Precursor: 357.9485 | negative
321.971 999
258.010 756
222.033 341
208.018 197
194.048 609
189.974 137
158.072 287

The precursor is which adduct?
[M-H]-
Which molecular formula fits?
C9H11Cl2N3O4S2
Peak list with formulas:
321.971 C9H9ClN3O4S2-; 258.010 C9H9ClN3O2S-; 222.033 C9H8N3O2S-; 208.018 C8H6N3O2S-; 189.974 C6H5ClNO2S-
What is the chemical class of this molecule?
Benzothiadiazines
Proper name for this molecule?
methyclothiazide
In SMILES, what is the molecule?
CN1C(CCl)Nc2cc(Cl)c(S(N)(=O)=O)cc2S1(=O)=O
Instrument:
Orbitrap ID-X
Energy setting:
30% (normalized)
